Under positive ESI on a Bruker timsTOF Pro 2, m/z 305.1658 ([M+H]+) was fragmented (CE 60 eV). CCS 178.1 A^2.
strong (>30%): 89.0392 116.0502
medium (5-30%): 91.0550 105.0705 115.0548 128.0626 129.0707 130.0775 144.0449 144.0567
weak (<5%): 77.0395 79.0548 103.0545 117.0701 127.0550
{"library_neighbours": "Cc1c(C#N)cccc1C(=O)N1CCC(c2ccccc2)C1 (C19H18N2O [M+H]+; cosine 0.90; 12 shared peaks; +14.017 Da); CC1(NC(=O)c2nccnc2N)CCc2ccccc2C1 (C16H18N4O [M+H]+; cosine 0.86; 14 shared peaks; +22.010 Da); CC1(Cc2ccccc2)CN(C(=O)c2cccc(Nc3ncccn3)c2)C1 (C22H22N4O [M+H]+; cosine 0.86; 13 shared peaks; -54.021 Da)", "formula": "C20H20N2O", "fragments": "144.0567 C10H8O+; 144.0449 C9H6NO+; 129.0707 C10H9+; 116.0502 C8H6N+; 115.0548 C9H7+; 105.0705 C8H9+; 91.0550 C7H7+; 89.0392 C7H5+", "diagnostic_ions": "91.0550 = benzyl/tropylium", "smiles": "Cc1ccccc1C1CCN(C(=O)c2cccc(CC#N)c2)C1", "name": "2-{3-[3-(2-methylphenyl)pyrrolidine-1-carbonyl]phenyl}acetonitrile"}
